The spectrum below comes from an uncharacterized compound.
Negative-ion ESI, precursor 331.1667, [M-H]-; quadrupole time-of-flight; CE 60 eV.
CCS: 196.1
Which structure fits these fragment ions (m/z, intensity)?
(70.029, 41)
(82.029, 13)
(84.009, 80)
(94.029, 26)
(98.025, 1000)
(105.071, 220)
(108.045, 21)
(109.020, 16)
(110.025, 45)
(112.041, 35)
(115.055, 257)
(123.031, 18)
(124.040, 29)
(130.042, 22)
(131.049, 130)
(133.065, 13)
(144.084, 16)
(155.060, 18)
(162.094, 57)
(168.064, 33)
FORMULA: C18H24N2O4
SMILES: COCCN1CC(C(=O)NCC2(O)Cc3ccccc3C2)CC1=O
